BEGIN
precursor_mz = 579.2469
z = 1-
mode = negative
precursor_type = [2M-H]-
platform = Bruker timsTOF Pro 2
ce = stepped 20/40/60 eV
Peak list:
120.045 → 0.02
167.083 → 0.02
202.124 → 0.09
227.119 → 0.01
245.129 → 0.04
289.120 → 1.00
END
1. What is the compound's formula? C15H18N2O4
2. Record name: 4-[2-(carbamoylmethyl)piperidine-1-carbonyl]benzoic acid
3. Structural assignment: NC(=O)CC1CCCCN1C(=O)c1ccc(C(=O)O)cc1
